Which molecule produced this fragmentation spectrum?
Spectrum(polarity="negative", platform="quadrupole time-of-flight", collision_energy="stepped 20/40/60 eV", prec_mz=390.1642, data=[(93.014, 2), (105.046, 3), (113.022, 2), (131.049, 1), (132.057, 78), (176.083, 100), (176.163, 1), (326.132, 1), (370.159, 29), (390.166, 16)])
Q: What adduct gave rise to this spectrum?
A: [M-H]-
Q: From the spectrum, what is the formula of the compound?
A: C20H23F2N3O3
Q: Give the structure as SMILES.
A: c12[nH]nc(C(=O)NC3(c4ccc(F)cc4F)CCOCC3)c1CC(C)OC2C
Q: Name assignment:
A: rac-(5R,7S)-N-[4-(2,4-difluorophenyl)oxan-4-yl]-5,7-dimethyl-1H,4H,5H,7H-pyrano[3,4-c]pyrazole-3-carboxamide
